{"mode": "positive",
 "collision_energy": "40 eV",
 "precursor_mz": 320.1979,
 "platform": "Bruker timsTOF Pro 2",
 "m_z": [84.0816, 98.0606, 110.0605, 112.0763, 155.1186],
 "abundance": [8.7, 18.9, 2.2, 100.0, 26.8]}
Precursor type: [M+H]+. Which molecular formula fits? C17H25N3O3. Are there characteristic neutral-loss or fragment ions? 84.0816 = tetrahydropyridinium (piperidine type). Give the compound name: N-(3-methoxyphenyl)-3-[methyl(1-methyl-6-oxopiperidin-3-yl)amino]propanamide. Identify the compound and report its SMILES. c1ccc(NC(=O)CCN(C)C2CCC(=O)N(C)C2)cc1OC.
